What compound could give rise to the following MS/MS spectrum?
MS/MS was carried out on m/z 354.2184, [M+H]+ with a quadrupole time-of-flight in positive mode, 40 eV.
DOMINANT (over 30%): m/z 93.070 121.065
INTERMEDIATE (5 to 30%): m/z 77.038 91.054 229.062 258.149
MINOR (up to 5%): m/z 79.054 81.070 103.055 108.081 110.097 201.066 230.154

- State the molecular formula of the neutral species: C21H27N3O2
- Connectivity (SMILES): OCc1ccc(CN2CC3CCCC3(c3nc(CC4CC4)no3)C2)cc1
